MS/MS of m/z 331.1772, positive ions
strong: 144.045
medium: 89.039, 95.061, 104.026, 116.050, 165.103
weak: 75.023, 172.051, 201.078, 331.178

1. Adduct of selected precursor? [M+H]+
2. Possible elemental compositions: C12H25F3N4OS (-0.6 ppm), C16H30Cl2F2 (+2.0 ppm), C17H22N4O3 (+2.2 ppm), C11H24F2N4O5 (-4.7 ppm), C15H21F3N4O (+9.6 ppm); 39 CHNOPSFCl formulas within 10 ppm
3. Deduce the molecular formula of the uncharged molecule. C17H22N4O3
4. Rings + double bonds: 9
5. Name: 6-(methoxymethyl)-2,2-dimethyl-4-[4-(1H-1,2,3-triazol-1-yl)benzoyl]morpholine
6. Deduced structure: COCC1CN(C(=O)c2ccc(-n3ccnn3)cc2)CC(C)(C)O1
7. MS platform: Bruker timsTOF Pro 2
8. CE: 40 eV
9. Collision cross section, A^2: 192.3
